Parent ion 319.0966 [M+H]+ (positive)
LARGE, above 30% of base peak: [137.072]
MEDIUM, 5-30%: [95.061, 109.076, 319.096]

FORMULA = C15H15ClN4O2
PRECURSOR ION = C15H16ClN4O2+
SMILES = COc1c(Cl)cccc1-c1noc(CCc2ccn(C)n2)n1
INSTRUMENT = Bruker timsTOF Pro 2
COLLISION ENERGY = 20 eV
